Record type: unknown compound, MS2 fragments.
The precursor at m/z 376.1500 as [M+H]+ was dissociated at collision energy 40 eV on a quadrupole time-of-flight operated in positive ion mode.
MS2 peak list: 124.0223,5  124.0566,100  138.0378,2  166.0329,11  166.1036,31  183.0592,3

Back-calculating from [M+H]+, 376.1500 - 1.0073 yields a neutral mass of 375.1427 Da.
Taking C19H22FN3O2S from the 98 candidates at 10 ppm (+2.8 ppm error, RDBE 10).
Main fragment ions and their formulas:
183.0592 C8H11N2OS+, loss of C11H12FNO
166.1036 C10H13FN+, loss of C9H10N2O2S
124.0566 C7H7FN+, loss of C12H16N2O2S
Assigned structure CC(C)N(CC(=O)Nc1ccccc1SCC(N)=O)c1ccc(F)cc1; molecular formula C19H22FN3O2S.
